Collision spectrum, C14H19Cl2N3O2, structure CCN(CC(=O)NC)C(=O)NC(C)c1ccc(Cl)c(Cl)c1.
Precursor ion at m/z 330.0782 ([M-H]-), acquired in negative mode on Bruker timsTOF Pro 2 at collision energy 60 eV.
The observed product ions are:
87.056 (63), 97.003 (77), 99.057 (88), 112.026 (226), 113.072 (999), 115.089 (703), 141.049 (70), 155.059 (78)
Ion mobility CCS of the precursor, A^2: 176.8
